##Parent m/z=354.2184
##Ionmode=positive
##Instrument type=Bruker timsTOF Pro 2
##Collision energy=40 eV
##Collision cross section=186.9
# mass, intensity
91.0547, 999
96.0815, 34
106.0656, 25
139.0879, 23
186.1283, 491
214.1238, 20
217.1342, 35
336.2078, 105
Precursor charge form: [M+H]+
Which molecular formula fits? C21H27N3O2
2D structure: Cc1cnccc1CNC(=O)CC1(O)CCCN(Cc2ccccc2)C1
